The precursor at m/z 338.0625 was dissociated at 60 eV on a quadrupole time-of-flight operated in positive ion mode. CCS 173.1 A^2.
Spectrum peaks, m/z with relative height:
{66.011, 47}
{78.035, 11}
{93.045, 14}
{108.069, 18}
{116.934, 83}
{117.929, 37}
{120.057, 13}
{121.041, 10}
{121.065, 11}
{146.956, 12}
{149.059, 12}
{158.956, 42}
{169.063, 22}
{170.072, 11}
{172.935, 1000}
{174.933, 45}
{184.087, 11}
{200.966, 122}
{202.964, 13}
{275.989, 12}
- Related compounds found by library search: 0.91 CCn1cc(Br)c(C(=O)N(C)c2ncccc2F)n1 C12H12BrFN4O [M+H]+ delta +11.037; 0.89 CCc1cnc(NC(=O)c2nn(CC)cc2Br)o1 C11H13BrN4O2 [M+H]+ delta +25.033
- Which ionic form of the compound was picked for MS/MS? [M+H]+
- Predicted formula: C13H16BrN5O
- What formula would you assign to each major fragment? 200.966 C6H6BrN2O+, 172.935 C4H2BrN2O+, 158.956 C4H4BrN2+
- Can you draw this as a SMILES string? n1c(C(=O)Nc2cccnc2N(C)C)c(Br)cn1CC
